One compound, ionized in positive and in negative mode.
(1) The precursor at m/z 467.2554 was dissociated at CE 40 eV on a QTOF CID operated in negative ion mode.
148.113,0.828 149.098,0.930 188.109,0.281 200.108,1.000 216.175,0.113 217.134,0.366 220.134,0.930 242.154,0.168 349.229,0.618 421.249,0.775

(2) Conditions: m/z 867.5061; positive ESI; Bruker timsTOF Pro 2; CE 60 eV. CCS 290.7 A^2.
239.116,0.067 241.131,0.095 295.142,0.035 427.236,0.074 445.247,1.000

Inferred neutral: 422.2572 from 467.2554 as [M+HCOO]-; 422.2584 from 867.5061 as [2M+Na]+
formula	C26H34N2O3
fragments	from the [M+HCOO]- precursor, 421.249 C26H33N2O3-; 220.134 C13H18NO2-; 200.108 C13H14NO-; 149.098 C10H13O-; 148.113 C10H14N-
smiles	Cc1cc(OC(C)C(=O)N2CCC(C(=O)NCc3ccccc3)CC2)ccc1C(C)C
name	N-benzyl-1-{2-[3-methyl-4-(propan-2-yl)phenoxy]propanoyl}piperidine-4-carboxamide
